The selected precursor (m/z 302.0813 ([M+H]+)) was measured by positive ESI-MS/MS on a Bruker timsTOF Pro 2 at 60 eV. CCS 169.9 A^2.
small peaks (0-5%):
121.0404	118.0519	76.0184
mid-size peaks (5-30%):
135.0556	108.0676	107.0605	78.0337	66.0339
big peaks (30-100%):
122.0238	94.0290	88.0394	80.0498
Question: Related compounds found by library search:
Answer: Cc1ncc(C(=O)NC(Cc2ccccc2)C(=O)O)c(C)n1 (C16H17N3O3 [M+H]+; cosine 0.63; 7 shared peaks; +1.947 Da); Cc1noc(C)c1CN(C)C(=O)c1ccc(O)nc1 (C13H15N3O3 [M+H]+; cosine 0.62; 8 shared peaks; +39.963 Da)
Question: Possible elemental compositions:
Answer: C8H16FN3O6S (-1.2 ppm), C11H15N3O5S (+2.6 ppm), C10H17ClFNO6 (+3.9 ppm); 51 CHNOPSFCl formulas within 10 ppm
Question: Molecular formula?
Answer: C11H15N3O5S
Question: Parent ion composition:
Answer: C11H16N3O5S+
Question: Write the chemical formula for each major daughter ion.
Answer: 135.0556 C7H7N2O+, 88.0394 C3H6NO2+, 80.0498 C5H6N+
Question: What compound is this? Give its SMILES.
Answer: CNS(=O)(=O)c1ccc(C(=O)NCCOC(C)=O)cn1
Question: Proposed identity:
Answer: 2-{[6-(methylsulfamoyl)pyridin-3-yl]formamido}ethyl acetate
